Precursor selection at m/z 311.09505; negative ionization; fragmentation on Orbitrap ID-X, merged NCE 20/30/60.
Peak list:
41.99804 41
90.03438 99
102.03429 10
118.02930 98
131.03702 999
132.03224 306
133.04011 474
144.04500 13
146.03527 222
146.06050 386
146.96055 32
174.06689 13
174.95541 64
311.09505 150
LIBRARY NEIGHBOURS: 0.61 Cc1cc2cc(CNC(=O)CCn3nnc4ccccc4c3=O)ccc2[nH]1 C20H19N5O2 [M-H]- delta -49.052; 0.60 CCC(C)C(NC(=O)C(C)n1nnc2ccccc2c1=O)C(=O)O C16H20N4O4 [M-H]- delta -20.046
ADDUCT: [M-H]-
FORMULA: C16H13FN4O2
SMILES: CC(C(=O)Nc1ccc(F)cc1)n1nnc2ccccc2c1=O
